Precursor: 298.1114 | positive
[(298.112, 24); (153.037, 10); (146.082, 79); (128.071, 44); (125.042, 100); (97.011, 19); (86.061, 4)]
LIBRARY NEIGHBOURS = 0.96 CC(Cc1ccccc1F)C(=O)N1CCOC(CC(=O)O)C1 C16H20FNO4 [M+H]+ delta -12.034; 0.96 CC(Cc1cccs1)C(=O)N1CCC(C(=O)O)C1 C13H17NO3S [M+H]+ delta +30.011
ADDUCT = [M+H]+
FORMULA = C14H19NO4S
SMILES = CC(Cc1cccs1)C(=O)N1CCOC(CC(=O)O)C1
INSTRUMENT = Bruker timsTOF Pro 2
COLLISION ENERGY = 20 eV
CCS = 163.9
